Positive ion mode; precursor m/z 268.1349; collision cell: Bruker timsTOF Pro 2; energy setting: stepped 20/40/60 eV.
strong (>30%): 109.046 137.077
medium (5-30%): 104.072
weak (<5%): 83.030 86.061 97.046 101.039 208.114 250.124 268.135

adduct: [M+H]+
formula: C14H18FNO3
groups: carboxylic acid, amide, benzene ring, aryl fluoride
smiles: CN(CCC(=O)O)C(=O)C(C)(C)c1cccc(F)c1
